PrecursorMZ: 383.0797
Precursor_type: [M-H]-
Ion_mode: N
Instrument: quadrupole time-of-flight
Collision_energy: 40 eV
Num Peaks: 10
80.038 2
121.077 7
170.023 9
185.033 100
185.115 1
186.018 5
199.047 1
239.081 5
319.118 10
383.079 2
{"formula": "C16H15F3N4O2S", "smiles": "N#Cc1ccc(S(=O)(=O)NCC2CCn3ccnc3C2)cc1C(F)(F)F", "name": "4-cyano-N-({5H,6H,7H,8H-imidazo[1,2-a]pyridin-7-yl}methyl)-3-(trifluoromethyl)benzene-1-sulfonamide"}
